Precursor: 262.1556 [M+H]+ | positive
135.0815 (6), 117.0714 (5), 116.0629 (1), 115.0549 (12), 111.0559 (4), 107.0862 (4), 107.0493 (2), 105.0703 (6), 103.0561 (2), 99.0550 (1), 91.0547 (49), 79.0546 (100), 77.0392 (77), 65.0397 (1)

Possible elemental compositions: C7H19N9S (-0.3 ppm), C11H20FN3O3 (-2.1 ppm), C14H19N3O2 (+2.3 ppm), C12H24NO3P (-4.0 ppm); 8 CHNOPSFCl formulas within 10 ppm. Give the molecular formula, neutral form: C14H19N3O2. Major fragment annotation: 115.0549 C9H7+, 105.0703 C8H9+, 91.0547 C7H7+, 79.0546 C6H7+, 77.0392 C6H5+. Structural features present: amide. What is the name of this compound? N-[2-(3-methyl-1,2,4-oxadiazol-5-yl)ethyl]tricyclo[3.2.1.0,2,4]octane-3-carboxamide. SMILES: C(=O)(NCCc1nc(C)no1)C1C2C3CCC(C3)C12. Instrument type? Bruker timsTOF Pro 2. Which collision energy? 60 eV.
